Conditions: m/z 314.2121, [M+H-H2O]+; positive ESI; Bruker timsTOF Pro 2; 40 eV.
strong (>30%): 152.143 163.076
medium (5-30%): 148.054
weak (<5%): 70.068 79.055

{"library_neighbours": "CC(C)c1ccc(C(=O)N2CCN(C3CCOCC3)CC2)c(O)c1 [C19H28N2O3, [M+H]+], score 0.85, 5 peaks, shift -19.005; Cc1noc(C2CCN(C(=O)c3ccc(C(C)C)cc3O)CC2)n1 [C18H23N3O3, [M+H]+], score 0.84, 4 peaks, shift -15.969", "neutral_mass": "331.2147", "formula": "C20H29NO3", "fragments": "163.076 C10H11O2+; 152.143 C10H18N+; 148.054 C9H8O2+; 79.055 C6H7+", "rdbe": "7", "groups": "amide; phenol; alcohol; benzene ring; pyrrolidine", "smiles": "CC(C)c1ccc(C(=O)N2CCCC2C2CCCCC2O)c(O)c1", "name": "2-[2-(2-hydroxycyclohexyl)pyrrolidine-1-carbonyl]-5-(propan-2-yl)phenol"}
